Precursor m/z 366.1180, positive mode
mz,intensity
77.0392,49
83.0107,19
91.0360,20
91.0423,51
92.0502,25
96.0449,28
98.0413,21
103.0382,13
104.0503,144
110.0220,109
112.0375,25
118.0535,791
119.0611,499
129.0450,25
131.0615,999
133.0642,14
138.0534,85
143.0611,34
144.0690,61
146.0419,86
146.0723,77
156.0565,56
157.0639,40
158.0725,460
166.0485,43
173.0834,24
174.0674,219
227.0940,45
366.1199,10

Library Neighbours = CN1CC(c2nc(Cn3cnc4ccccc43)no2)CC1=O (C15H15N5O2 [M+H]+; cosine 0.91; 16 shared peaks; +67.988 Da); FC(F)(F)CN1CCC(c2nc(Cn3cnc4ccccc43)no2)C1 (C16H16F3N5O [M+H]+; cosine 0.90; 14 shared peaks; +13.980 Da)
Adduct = [M+H]+
Formula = C16H14F3N5O2
Fragments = 166.0485 C6H7F3NO+; 138.0534 C5H7F3N+; 110.0220 C3H3F3N+
Smiles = N1(CC(F)(F)F)CC(c2nc(Cn3cnc4ccccc43)no2)CC1=O
Name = 4-{3-[(1H-1,3-benzodiazol-1-yl)methyl]-1,2,4-oxadiazol-5-yl}-1-(2,2,2-trifluoroethyl)pyrrolidin-2-one
Instrument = Bruker timsTOF Pro 2
Collision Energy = 60 eV
Ccs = 172.2
